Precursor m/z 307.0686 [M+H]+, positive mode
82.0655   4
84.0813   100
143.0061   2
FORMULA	C12H16ClFN2O2S
DIAGNOSTIC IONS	84.0813 = tetrahydropyridinium (piperidine type)
NAME	2-chloro-4-fluoro-5-methyl-N-(piperidin-3-yl)benzene-1-sulfonamide
SMILES	c1(F)cc(Cl)c(S(=O)(=O)NC2CCCNC2)cc1C
INSTRUMENT	Bruker timsTOF Pro 2
COLLISION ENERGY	60 eV
CCS	166.9
